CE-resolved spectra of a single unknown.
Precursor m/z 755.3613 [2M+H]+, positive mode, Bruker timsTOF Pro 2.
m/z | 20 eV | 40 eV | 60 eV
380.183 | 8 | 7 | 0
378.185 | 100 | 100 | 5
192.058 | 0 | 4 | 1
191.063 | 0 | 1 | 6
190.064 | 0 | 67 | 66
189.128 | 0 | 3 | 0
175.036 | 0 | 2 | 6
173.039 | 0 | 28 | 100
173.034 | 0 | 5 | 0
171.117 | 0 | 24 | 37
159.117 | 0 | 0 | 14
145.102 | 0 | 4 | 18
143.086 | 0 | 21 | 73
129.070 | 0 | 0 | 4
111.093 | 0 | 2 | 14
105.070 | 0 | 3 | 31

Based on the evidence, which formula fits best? C19H27N3O3S. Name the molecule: 1,3,5-trimethyl-N-{[4-(2-methylphenyl)oxan-4-yl]methyl}-1H-pyrazole-4-sulfonamide. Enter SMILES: Cc1ccccc1C1(CNS(=O)(=O)c2c(C)nn(C)c2C)CCOCC1.
